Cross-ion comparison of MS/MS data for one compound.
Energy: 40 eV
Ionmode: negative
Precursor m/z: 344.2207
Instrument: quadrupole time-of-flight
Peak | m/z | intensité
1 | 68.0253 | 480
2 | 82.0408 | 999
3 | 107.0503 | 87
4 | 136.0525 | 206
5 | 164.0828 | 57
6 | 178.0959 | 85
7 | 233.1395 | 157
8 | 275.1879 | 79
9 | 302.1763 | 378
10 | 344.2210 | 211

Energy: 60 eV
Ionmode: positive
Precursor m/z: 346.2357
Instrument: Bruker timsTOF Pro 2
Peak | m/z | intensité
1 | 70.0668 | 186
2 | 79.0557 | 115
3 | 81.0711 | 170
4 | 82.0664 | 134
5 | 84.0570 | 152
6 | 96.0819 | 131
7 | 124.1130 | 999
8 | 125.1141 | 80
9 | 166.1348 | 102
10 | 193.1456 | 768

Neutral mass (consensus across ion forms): 345.2280 from 344.2207 as [M-H]-, 345.2284 from 346.2357 as [M+H]+
{"formula": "C17H27N7O", "fragments": "from the [M+H]+ precursor, 193.1456 C10H17N4+; 124.1130 C8H14N+; 84.0570 C3H6N3+; 81.0711 C6H9+; 70.0668 C4H8N+", "smiles": "CC(C(=O)Nc1ccnn1C(C)C)N1CCCC(Cn2cncn2)C1"}
